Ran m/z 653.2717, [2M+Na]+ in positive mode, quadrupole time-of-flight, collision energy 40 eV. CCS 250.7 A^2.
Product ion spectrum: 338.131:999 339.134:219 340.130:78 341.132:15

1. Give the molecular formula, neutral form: C17H21N3OS
2. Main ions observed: 338.131 C17H21N3NaOS+
